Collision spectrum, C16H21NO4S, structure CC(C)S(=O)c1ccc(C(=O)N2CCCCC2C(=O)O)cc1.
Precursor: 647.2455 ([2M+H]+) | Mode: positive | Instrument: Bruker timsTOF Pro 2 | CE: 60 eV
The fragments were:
abundant (> 30 %): 153.0007 [C7H5O2S+]. less abundant (5–30 %): 236.0733 [C12H14NO2S+], 220.0799 [C12H14NOS+], 219.0712, 130.0870 [C6H12NO2+], 84.0807 [C5H10N+]. low abundance (≤ 5 %): 282.0797 [C13H16NO4S+], 187.0999 [C12H13NO+], 135.9981 [C7H4OS+], 128.0711 [C6H10NO2+].
